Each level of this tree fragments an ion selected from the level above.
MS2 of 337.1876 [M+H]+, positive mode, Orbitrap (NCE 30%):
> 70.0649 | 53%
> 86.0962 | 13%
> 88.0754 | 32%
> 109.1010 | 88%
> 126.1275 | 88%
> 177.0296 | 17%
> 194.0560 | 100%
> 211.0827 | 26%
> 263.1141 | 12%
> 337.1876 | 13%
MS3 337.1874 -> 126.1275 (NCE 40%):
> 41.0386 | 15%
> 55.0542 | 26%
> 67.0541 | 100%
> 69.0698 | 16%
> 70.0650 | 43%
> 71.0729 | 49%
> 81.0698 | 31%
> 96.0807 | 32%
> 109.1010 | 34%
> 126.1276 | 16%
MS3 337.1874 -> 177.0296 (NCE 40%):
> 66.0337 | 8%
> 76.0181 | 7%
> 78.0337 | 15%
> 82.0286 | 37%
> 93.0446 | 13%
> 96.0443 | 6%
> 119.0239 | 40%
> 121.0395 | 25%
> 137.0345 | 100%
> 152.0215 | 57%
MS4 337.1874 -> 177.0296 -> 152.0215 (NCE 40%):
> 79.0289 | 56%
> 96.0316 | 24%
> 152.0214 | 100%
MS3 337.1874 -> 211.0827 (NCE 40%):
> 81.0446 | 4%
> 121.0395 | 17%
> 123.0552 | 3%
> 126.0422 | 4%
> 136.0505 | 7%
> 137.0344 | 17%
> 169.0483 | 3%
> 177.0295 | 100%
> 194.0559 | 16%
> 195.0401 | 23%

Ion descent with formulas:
C16H25N4O4+ -(C8H9N3O4)-> C8H16N+
C16H25N4O4+ -(C8H20N2O)-> C8H5N2O3+ -(C2H)-> C6H4N2O3+
C16H25N4O4+ -(C8H14O)-> C8H11N4O3+
Question: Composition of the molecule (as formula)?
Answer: C16H24N4O4
Question: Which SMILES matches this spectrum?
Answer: COc1ncc(NC(=O)NC2CC(C)(C)OC2(C)C)cc1C(N)=O
